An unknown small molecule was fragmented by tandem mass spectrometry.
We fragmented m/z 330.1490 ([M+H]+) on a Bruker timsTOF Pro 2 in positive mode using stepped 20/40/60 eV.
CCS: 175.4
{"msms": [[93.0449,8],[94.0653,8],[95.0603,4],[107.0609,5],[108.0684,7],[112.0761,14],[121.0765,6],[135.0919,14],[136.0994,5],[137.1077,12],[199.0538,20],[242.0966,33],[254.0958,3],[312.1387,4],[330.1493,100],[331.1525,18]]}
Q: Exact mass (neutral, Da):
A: 329.1409
Q: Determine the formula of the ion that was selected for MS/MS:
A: C14H24N3O4S+
Q: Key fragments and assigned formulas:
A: 242.0966 C10H16N3O2S+, 199.0538 C8H11N2O2S+, 112.0761 C6H10NO+
Q: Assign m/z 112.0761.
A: C6H10NO+
Q: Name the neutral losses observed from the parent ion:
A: C4H8O2 (C4H8O2) to 242.0966
Q: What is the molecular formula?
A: C14H23N3O4S
Q: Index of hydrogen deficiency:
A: 5
Q: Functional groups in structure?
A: alcohol; sulfonamide; morpholine; pyrazole
Q: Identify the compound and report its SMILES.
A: C1CCCc2c1nn(C)c2S(=O)(=O)N1CCOC(C(C)O)C1
